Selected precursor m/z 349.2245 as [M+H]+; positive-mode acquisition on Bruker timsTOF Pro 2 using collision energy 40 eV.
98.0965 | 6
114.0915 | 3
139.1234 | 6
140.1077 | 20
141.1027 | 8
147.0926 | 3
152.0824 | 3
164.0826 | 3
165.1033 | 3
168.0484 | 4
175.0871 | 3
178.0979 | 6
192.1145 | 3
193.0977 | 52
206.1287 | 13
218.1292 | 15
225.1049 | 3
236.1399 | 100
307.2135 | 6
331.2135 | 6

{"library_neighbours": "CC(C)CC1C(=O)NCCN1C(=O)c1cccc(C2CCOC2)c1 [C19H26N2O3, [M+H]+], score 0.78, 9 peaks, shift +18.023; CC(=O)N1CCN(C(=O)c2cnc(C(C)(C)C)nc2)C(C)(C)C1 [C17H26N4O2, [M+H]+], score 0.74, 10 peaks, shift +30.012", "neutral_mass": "348.2161", "candidate_formulas": "C16H33N2O4P (-1.6 ppm), C18H28N4O3 (+3.1 ppm), C18H36O2S2 (+4.5 ppm); 20 CHNOPSFCl formulas within 10 ppm", "formula": "C18H28N4O3", "rdbe": "7", "groups": "amide; piperazine; pyrazole", "smiles": "CC(=O)N1CCN(C(=O)c2cc(C3CCOCC3)nn2C)C(C)(C)C1"}
